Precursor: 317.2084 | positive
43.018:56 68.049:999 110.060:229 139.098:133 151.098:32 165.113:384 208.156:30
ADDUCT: [M+H]+
NEUTRAL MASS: 316.2012
CANDIDATE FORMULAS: C16H24N6O (-0.1 ppm), C8H26ClFN10 (-1.0 ppm), C11H24F4N6 (+4.0 ppm), C15H28F4O2 (-4.5 ppm); 9 CHNOPSFCl formulas within 5 ppm
FORMULA: C16H24N6O
FRAGMENTS: 165.113 C8H13N4+; 110.060 C6H8NO+; 68.049 C4H6N+
GROUPS: tertiary amine; piperazine; pyrimidine
SMILES: Cc1noc(C)c1CN1CCN(c2nccc(N(C)C)n2)CC1
NAME: 2-{4-[(3,5-dimethyl-1,2-oxazol-4-yl)methyl]piperazin-1-yl}-N,N-dimethylpyrimidin-4-amine
INSTRUMENT: Orbitrap ID-X
COLLISION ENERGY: NCE 60%
